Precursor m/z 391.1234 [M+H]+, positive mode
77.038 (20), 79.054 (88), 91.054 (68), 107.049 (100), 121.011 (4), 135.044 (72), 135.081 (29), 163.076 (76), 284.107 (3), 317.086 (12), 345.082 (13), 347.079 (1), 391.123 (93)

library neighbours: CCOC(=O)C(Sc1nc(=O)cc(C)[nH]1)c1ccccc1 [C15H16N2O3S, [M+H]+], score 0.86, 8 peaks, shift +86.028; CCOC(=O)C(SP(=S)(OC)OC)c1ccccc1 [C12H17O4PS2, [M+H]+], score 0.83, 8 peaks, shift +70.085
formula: C21H18N4O2S
diagnostic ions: 91.054 = benzyl/tropylium, 77.038 = phenyl
rdbe: 15
smiles: CCOC(=O)C(Sc1ncnc2c1cnn2-c1ccccc1)c1ccccc1
instrument: Bruker timsTOF Pro 2
collision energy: stepped 20/40/60 eV
ccs: 191.7
